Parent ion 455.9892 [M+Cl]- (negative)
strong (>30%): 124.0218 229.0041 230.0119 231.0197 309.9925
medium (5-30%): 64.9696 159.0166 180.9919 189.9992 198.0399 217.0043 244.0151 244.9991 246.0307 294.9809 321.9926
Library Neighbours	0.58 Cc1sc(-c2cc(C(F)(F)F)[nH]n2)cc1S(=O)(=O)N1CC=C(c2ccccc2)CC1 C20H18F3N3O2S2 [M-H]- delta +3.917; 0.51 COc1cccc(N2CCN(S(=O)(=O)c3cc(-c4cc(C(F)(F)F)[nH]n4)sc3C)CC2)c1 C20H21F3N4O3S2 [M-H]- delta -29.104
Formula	C15H14F3N3O2S3
Smiles	Cc1sc(-c2cc(C(F)(F)F)[nH]n2)cc1S(=O)(=O)NCCc1cccs1
Name	2-METHYL-N-[2-(THIOPHEN-2-YL)ETHYL]-5-[5-(TRIFLUOROMETHYL)-1H-PYRAZOL-3-YL]THIOPHENE-3-SULFONAMIDE
Instrument	Orbitrap ID-X
Collision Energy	60% (normalized)
